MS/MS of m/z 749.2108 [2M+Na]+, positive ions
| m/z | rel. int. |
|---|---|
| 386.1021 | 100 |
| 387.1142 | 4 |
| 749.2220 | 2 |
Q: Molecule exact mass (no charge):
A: 363.1116
Q: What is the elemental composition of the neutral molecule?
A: C16H20F3NO3S
Q: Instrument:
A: Bruker timsTOF Pro 2
Q: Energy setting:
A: 20 eV
Q: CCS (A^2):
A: 248.0
